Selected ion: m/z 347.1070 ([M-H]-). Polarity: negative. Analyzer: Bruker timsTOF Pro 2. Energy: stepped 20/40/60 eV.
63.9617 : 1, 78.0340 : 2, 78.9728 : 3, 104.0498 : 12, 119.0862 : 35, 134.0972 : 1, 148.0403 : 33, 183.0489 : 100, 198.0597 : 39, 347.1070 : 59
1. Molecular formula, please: C17H20N2O4S
2. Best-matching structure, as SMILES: c1(C)cc(C)cc(C)c1S(=O)(=O)NC(Cc1ccncc1)C(=O)O
